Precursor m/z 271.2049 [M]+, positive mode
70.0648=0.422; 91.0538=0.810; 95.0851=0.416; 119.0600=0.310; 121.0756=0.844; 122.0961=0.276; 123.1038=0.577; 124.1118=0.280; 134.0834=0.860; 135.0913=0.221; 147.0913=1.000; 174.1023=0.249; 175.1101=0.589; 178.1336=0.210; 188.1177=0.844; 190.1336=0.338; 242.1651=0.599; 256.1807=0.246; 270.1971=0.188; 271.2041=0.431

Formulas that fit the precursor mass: C14H26FN3O (-2.0 ppm), C17H25N3 (+2.2 ppm), C7H23F2N9 (+3.7 ppm), C16H30ClN (-4.5 ppm)
Which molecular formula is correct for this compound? C17H25N3
Structure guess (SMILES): Nc1ccc(N2CCN(C3CC4CCC3C4)CC2)cc1
Instrument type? Orbitrap ID-X
Collision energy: NCE 45
